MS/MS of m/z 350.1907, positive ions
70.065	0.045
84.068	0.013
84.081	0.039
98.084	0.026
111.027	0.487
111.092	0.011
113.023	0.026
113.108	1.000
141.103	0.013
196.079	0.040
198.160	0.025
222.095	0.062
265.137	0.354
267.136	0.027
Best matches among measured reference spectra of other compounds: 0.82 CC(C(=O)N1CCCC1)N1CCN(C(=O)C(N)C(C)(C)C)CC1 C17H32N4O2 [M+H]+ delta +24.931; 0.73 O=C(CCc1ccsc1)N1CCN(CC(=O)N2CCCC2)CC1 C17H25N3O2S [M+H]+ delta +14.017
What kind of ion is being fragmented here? [M+H]+
Candidate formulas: C18H27N3O2S (+2.9 ppm), C17H29ClFNO3 (+4.1 ppm), C10H23F4N7O2 (-4.3 ppm), C13H28ClN7S (+5.4 ppm), C20H28ClNO2 (+7.4 ppm); 38 CHNOPSFCl formulas within 10 ppm
Formula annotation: C18H27N3O2S
Deduce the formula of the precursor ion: C18H28N3O2S+
m/z 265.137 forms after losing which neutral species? C4H7NO
Structural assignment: O=C(NC1CC1)C(C)N1CCN(C(=O)CCc2ccc(C)s2)CC1
Instrument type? Bruker timsTOF Pro 2
CE: 40 eV
CCS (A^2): 183.4
